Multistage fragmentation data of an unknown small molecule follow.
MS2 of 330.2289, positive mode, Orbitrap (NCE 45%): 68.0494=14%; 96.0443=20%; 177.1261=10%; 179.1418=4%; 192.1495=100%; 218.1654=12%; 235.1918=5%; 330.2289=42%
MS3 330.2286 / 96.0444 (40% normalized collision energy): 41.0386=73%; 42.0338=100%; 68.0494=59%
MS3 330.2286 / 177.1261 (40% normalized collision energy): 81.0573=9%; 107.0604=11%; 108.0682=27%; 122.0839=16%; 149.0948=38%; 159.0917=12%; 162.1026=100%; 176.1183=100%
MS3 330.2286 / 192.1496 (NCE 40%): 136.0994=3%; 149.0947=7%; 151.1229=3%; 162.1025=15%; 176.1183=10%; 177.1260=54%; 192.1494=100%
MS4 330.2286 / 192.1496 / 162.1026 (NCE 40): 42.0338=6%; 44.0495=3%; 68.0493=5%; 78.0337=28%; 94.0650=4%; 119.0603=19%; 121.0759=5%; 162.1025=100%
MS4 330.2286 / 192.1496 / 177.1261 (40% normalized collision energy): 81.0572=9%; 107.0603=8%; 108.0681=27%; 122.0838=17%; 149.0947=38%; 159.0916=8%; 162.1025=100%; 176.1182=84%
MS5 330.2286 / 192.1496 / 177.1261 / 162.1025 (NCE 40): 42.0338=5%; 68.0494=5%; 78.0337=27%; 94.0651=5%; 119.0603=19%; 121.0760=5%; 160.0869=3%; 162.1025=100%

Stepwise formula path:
C18H28N5O+, minus C13H22N4 gives C5H6NO+
C18H28N5O+, minus C8H13N2O gives C10H15N3+
C18H28N5O+, minus C7H10N2O gives C11H18N3+, minus C2H6 gives C9H12N3+
C18H28N5O+, minus C7H10N2O gives C11H18N3+, minus CH3 gives C10H15N3+, minus CH3 gives C9H12N3+
ADDUCT	[M+H]+
FORMULA	C18H27N5O
SMILES	Cc1nc(N2CCN(Cc3coc(C)n3)CC2)cc(C(C)(C)C)n1
